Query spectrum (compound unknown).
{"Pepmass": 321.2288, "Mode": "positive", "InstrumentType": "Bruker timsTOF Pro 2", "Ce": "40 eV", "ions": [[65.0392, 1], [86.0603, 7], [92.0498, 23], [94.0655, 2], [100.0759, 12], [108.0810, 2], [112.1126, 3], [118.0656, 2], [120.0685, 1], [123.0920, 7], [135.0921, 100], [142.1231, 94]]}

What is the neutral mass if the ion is [M+H]+? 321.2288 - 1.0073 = 320.2215 Da.
Of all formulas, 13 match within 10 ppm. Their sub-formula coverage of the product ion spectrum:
C17H28N4O2 +0.9 ppm, 100%
C10H25FN10O +5.7 ppm, 50%
C13H24N10 +9.3 ppm, 55%
On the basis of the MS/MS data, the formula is C17H28N4O2 (+0.9 ppm; 6 rings and double bonds).
What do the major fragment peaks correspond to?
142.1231 C8H16NO+, loss of C9H13N3O
135.0921 C8H11N2+, loss of C9H18N2O2
123.0920 C7H11N2+, loss of C10H18N2O2
100.0759 C5H10NO+, loss of C12H19N3O; methylene-morpholinium
92.0498 C6H6N+, loss of C11H23N3O2
86.0603 C4H8NO+, loss of C13H21N3O
Putative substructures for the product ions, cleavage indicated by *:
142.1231 *C1COCCN1CCCC
135.0921 *Cc1cccnc1N(C)C
123.0920 *c1cccnc1N(C)C
100.0759 *CN1CCOCC1*
Assigned: 4-butyl-N-{[2-(dimethylamino)pyridin-3-yl]methyl}morpholine-3-carboxamide / C17H28N4O2 / CCCCN1CCOCC1C(=O)NCc1cccnc1N(C)C
